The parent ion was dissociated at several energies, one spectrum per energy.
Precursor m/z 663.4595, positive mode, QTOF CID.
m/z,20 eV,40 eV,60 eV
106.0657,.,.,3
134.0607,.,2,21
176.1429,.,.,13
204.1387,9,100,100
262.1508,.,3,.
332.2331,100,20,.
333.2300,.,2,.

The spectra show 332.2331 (C19H30N3O2+) as the strongest signal at low energy, with 204.1387 (C13H18NO+) taking its place at high energy.
{"adduct": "[2M+H]+", "formula": "C19H29N3O2", "smiles": "c1ccc(NC(C)C(C)C)c(C)c1C(=O)NC1CCC(=O)N(C)C1"}
